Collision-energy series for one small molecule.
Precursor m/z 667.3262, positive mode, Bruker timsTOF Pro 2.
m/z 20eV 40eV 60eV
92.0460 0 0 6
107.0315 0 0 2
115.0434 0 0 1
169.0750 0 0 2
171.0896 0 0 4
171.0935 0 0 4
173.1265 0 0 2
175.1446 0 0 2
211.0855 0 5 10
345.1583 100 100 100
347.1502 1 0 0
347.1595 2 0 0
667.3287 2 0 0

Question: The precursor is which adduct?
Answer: [2M+Na]+
Question: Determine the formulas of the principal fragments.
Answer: 345.1583 C20H22N2NaO2+, 211.0855 C13H11N2O+
Question: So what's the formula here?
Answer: C20H22N2O2
Question: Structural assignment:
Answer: O=C(COc1ccc2c(c1)CCC2)N1CCCC1c1ccccn1
